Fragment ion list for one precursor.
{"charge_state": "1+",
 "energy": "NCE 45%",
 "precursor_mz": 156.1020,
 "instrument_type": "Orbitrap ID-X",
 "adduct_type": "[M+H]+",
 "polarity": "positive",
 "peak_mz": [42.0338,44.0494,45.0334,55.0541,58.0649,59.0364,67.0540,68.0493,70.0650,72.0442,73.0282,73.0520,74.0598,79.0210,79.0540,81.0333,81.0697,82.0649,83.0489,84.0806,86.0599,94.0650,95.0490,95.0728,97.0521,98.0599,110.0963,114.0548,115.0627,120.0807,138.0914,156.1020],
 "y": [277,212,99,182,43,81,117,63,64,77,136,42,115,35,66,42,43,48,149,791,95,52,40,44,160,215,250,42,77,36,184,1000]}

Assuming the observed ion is [M+H]+, M is 156.1020 - 1.0073 = 155.0947 Da.
Tolerance 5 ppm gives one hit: C8H13NO2, mass error +0.6 ppm, RDBE 3.
Taking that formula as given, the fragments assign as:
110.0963 C7H12N+, loss of CH2O2
98.0599 C5H8NO+, loss of C3H6O
84.0806 C5H10N+, loss of C3H4O2; tetrahydropyridinium (piperidine type)
44.0494 C2H6N+, loss of C6H8O2
42.0338 C2H4N+, loss of C6H10O2
Parts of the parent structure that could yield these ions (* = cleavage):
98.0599 *C1C2OC2C(*)N1C
Biosynthesis-based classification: Alkaloids; Ornithine alkaloids
Compound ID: Scopine; molecular formula C8H13NO2; SMILES C1C(O)CC2C3OC3C1N2C
